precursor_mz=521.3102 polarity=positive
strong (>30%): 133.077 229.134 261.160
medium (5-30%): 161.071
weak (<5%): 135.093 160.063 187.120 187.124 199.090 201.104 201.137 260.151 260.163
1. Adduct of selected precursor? [2M+H]+
2. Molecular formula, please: C15H20N2O2
3. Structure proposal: COC1(CC(=O)Nc2ccc3c(c2)CCN3)CCC1
4. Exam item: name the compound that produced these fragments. N-(2,3-dihydro-1H-indol-5-yl)-2-(1-methoxycyclobutyl)acetamide
5. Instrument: Bruker timsTOF Pro 2
6. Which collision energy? 20/40/60 eV combined
7. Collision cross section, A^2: 236.6
